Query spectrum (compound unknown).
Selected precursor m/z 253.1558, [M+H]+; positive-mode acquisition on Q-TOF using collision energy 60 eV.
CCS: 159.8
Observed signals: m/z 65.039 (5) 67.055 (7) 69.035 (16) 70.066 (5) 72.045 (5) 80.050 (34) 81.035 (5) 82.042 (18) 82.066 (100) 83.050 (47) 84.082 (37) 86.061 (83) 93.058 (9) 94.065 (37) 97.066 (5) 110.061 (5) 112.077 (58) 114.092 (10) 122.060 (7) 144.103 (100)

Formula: C13H20N2O3
Smiles: COC1CC(CO)N(Cc2ncc(C3CC3)o2)C1
